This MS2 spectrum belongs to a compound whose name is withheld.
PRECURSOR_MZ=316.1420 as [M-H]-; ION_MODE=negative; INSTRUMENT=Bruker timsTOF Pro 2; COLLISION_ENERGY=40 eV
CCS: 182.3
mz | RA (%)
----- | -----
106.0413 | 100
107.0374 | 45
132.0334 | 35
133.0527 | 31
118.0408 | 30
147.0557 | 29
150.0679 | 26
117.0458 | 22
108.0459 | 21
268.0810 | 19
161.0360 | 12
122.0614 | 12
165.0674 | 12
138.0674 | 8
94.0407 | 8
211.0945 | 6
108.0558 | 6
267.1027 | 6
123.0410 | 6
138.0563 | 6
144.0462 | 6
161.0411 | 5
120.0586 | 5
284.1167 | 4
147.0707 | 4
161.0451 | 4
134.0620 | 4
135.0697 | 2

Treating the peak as [M-H]- leaves a neutral of 316.1420 + 1.0073 = 317.1493 Da.
The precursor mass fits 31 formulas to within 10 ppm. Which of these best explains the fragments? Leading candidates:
C15H19N5O3 +1.5 ppm, 93%
C12H20FN5O4 -2.1 ppm, 90%
C9H20N9O2P +4.8 ppm, 93%
C13H18F3N5O +9.2 ppm, 92%
C10H17F2N9O -9.9 ppm, 94%
Tie-break: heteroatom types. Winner C15H19N5O3 (+1.5 ppm, RDBE 9); runner-up C10H17F2N9O needs more element kinds.
Explaining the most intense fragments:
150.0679 C7H8N3O-, loss of C8H10N2O2
147.0557 C8H7N2O-, loss of C7H11N3O2
133.0527 C6H5N4-, loss of C9H13NO3
118.0408 C6H4N3-, loss of C9H14N2O3
117.0458 C7H5N2-, loss of C8H13N3O3
107.0374 C4H3N4-, loss of C11H15NO3
106.0413 C5H4N3-, loss of C10H14N2O3
Answer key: 2-methoxy-4-[(2S,4R)-4-methoxy-2-(1H-1,2,4-triazol-5-yl)pyrrolidine-1-carbonyl]-6-methylpyridine (C15H19N5O3); SMILES COc1cc(C(=O)N2CC(OC)CC2c2ncn[nH]2)cc(C)n1
